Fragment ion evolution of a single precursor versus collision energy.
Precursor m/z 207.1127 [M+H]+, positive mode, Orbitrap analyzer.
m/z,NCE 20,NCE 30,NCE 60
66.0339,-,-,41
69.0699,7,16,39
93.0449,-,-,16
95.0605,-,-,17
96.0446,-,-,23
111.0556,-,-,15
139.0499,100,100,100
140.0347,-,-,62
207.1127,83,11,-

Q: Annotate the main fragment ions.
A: 139.0499 C6H7N2O2+, 111.0556 C5H7N2O+, 96.0446 C5H6NO+, 95.0605 C5H7N2+, 93.0449 C5H5N2+, 69.0699 C5H9+
Q: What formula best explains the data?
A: C11H14N2O2
Q: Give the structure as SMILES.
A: O=C(O)c1ccnc(NC2CCCC2)c1
Q: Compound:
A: 2-(CYCLOPENTYLAMINO)ISONICOTINIC ACID
